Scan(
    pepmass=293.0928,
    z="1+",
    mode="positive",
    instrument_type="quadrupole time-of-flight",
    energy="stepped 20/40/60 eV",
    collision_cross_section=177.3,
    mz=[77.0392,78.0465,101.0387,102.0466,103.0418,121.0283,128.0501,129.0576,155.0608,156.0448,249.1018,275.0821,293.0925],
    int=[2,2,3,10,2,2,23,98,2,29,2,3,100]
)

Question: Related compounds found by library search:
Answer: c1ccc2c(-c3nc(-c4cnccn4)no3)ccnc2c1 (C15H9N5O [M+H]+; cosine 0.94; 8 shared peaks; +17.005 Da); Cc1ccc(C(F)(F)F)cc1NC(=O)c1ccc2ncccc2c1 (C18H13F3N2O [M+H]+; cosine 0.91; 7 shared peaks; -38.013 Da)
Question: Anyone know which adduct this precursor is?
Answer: [M+H]+
Question: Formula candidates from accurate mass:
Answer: C12H15F3N2OS (-0.7 ppm), C17H12N2O3 (+2.5 ppm), C8H19Cl2FN4O2 (-4.7 ppm), C10H20F3O2PS (-6.3 ppm), C12H12F4N2O2 (+7.0 ppm); 46 CHNOPSFCl formulas within 10 ppm
Question: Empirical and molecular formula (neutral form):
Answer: C17H12N2O3
Question: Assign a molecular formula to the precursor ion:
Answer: C17H13N2O3+
Question: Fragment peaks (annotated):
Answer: 156.0448 C10H6NO+; 129.0576 C9H7N+; 128.0501 C9H6N+
Question: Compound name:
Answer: 4-(quinoline-6-amido)benzoic acid
Question: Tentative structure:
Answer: c1(C(=O)O)ccc(NC(=O)c2ccc3ncccc3c2)cc1
